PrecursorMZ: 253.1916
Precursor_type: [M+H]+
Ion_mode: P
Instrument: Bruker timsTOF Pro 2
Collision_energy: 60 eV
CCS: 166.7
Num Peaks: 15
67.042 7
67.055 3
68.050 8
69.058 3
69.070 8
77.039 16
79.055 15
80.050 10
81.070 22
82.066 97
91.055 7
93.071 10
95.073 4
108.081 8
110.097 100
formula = C14H24N2O2
fragments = 110.097 C7H12N+, 82.066 C5H8N+, 81.070 C6H9+, 79.055 C6H7+, 77.039 C6H5+
rdbe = 4
smiles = O=C(NC1CC(CCO)C1)C12CCCC1NCC2
